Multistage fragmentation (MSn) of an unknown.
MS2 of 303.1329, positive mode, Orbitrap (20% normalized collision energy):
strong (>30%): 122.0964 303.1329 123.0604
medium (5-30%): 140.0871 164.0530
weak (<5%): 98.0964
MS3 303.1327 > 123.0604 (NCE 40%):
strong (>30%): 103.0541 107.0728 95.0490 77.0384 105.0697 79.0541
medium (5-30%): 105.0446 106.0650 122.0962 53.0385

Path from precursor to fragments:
C17H20FN2S+ -(C9H12N2S)-> C8H8F+
Q: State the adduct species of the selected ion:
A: [M+H]+
Q: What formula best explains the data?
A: C17H19FN2S
Q: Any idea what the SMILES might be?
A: Cc1ccc(C)c(NC(=S)NCCc2ccc(F)cc2)c1
